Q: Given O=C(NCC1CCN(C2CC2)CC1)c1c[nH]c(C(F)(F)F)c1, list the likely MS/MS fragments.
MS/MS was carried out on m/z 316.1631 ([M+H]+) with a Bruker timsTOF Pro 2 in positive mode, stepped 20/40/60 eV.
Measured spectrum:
114.0154 38 C5H2F2N+
138.1284 313 C9H16N+
142.0104 289 C6H2F2NO+
162.0167 433 C6H3F3NO+
316.1642 999 C15H21F3N3O+
